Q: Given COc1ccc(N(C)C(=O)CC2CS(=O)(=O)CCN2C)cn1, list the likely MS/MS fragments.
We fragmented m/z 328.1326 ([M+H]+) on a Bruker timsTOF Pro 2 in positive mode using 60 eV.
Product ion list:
over 30% | 82.066,120.012,148.044
5 to 30% | 77.006,84.082,108.045,121.053,122.061,124.064,135.033,139.088
up to 5% | 80.050,86.061,136.039,150.056,166.074
CCS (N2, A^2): 179.8
